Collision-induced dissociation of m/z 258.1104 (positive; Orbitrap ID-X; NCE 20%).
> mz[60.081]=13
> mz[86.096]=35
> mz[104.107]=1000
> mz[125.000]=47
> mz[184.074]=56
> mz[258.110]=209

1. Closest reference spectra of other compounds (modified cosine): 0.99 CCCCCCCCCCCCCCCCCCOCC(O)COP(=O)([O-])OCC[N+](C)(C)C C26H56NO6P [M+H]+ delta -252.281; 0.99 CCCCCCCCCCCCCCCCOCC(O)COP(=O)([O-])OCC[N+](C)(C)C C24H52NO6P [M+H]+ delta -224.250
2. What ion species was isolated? [M]+
3. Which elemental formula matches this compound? C8H21NO6P+
4. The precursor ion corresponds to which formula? C8H21NO6P+
5. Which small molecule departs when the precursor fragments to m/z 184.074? C3H6O2
6. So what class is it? Lipids and lipid-like molecules > Glycerophospholipids > Glycerophosphocholines
7. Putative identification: Choline Alfoscerate
8. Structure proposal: C[N+](C)(C)CCOP(=O)(O)OCC(O)CO
9. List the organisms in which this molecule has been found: Homo sapiens, Caenorhabditis elegans
